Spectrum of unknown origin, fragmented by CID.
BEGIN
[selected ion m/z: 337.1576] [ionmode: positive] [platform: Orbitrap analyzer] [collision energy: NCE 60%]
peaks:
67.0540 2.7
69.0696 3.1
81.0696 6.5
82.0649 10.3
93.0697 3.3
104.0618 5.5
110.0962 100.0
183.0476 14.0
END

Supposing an [M+H]+ ion, M works out to 337.1576 - 1.0073 = 336.1503 Da.
25 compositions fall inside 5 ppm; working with C17H24N2O3S (-1.3 ppm; RDBE 7).
Observed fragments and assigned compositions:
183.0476 C9H11O2S+, loss of C8H14N2O
110.0962 C7H12N+, loss of C10H13NO3S
104.0618 C8H8+, loss of C9H17N2O3S
82.0649 C5H8N+, loss of C12H17NO3S
81.0696 C6H9+, loss of C11H16N2O3S
Spectrum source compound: CS(=O)(=O)c1ccccc1CCNC(=O)C12CCCC1NCC2, C17H24N2O3S.
